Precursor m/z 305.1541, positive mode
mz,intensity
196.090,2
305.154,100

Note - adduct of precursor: [M+H]+. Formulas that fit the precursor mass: C14H20N6S (-0.6 ppm), C16H23F3S (-1.4 ppm), C11H21FN6OS (-4.4 ppm); 15 CHNOPSFCl formulas within 5 ppm. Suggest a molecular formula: C14H20N6S. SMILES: CC(C)Cc1cc(-c2nn3c(CC(C)C)nnc3s2)n[nH]1. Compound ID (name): 3-isobutyl-6-(3-isobutyl-1H-pyrazol-5-yl)[1,2,4]triazolo[3,4-b][1,3,4]thiadiazole. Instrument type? Orbitrap ID-X. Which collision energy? NCE 20.
